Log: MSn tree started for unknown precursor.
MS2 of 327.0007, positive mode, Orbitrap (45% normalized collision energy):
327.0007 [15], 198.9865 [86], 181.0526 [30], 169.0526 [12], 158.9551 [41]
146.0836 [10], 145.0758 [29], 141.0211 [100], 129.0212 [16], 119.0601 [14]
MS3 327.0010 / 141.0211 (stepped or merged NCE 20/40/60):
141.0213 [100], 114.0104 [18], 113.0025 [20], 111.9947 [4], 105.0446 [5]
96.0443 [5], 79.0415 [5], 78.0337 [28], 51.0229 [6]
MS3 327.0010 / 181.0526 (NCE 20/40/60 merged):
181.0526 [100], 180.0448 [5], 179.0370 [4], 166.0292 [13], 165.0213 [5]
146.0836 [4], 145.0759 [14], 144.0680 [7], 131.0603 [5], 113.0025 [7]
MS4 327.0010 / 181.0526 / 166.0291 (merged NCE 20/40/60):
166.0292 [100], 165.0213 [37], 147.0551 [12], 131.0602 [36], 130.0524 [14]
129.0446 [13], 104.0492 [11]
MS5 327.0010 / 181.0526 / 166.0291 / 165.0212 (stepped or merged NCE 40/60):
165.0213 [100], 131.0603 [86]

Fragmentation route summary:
C12H13BrClN4+, minus C6H7BrN2 gives C6H6ClN2+
C12H13BrClN4+, minus C3H3BrN2 gives C9H10ClN2+, minus CH3 gives C8H7ClN2+, minus H gives C8H6ClN2+
1. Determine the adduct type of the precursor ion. [M+H]+
2. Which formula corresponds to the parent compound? C12H12BrClN4
3. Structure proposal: Clc1cnccc1N1CC(Cn2cc(Br)cn2)C1
